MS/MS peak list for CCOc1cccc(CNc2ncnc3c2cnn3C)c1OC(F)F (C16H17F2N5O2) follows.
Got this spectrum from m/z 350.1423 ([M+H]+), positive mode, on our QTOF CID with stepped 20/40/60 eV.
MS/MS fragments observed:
strong (>30%): 123.0446 133.0513 151.0759 153.0352 310.1306 350.1434
medium (5-30%): 77.0389 95.0494 105.0338 105.0703 125.0405 180.0686
Collision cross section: 177.1
